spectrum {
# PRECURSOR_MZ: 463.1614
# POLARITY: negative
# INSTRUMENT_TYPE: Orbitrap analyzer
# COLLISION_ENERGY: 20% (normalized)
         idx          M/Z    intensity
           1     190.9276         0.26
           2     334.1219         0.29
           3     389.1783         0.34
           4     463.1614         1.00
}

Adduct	[M-H]-
Neutral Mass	464.1694
Formula	C22H26F2N4O3S
Precursor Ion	C22H25F2N4O3S-
Smiles	O=C(CSc1nc(=O)n(CCN2CCOCC2)c2c1CCCC2)Nc1ccc(F)c(F)c1
